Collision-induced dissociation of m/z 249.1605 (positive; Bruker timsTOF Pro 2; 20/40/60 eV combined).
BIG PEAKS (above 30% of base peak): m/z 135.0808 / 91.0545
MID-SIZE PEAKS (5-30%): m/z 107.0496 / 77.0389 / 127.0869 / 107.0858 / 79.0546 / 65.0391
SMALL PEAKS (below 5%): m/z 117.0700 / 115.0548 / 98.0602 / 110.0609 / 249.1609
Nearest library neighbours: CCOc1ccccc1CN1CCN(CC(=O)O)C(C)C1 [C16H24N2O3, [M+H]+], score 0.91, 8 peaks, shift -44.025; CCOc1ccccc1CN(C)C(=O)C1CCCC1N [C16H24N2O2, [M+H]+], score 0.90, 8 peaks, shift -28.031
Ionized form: [M+H]+
Write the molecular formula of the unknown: C14H20N2O2
2D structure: CCOc1ccccc1CNC1CCC(=O)NC1
